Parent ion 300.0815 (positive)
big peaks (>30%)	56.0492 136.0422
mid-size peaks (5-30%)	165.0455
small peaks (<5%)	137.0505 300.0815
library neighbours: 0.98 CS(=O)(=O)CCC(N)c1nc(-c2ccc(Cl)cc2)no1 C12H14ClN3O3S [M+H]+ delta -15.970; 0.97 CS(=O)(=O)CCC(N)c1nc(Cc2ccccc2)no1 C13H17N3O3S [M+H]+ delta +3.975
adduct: [M+H]+
formula: C12H14FN3O3S
rdbe: 7
smiles: CS(=O)(=O)CCC(N)c1nc(-c2ccccc2F)no1
instrument: Orbitrap ID-X
collision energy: NCE 20%
